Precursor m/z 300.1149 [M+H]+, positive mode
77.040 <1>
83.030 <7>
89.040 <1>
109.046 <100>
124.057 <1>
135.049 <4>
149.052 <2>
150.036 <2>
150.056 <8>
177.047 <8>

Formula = C16H14FN3O2
Fragments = 177.047 C9H6FN2O+, 109.046 C7H6F+
Groups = benzene ring, aryl fluoride
Smiles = n1oc(-c2noc3c2CCCC3)nc1Cc1ccccc1F
Instrument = Bruker timsTOF Pro 2
Collision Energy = 40 eV
Ccs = 168.0
